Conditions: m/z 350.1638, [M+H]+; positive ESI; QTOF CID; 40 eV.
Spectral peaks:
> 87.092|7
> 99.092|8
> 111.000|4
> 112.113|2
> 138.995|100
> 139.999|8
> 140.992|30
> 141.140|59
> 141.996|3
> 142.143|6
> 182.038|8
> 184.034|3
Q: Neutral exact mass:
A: 349.1557
Q: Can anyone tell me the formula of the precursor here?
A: C18H25ClN3O2+
Q: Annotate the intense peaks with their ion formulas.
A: 182.038 C9H9ClNO+, 141.140 C8H17N2+, 138.995 C7H4ClO+, 111.000 C6H4Cl+, 99.092 C5H11N2+, 87.092 C4H11N2+
Q: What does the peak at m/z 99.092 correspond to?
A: C5H11N2+
Q: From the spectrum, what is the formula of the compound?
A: C18H24ClN3O2
Q: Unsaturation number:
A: 8
Q: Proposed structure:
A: CC(NC(=O)c1ccc(Cl)cc1)C(=O)N1CCN(C2CCC2)CC1
Q: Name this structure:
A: 4-chloro-N-[1-(4-cyclobutylpiperazin-1-yl)-1-oxopropan-2-yl]benzamide
